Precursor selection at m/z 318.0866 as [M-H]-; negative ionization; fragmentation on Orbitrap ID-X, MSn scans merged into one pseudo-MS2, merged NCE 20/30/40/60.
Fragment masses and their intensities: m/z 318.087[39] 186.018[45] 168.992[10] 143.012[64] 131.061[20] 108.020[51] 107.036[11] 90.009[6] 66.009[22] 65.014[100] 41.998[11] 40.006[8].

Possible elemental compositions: C9H21NO9S (+0.5 ppm), C9H19ClFN3O6 (-2.4 ppm), C12H14N7O2P (-2.5 ppm), C13H14ClN7O (-3.0 ppm); 32 CHNOPSFCl formulas within 5 ppm
What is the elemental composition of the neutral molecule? C13H14ClN7O
Any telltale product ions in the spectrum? 41.998 = cyanate
Compound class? Pyrazines
Report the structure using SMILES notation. NC(=NCc1ccccc1)NC(=O)c1nc(Cl)c(N)nc1N
Q: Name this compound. Benzamil
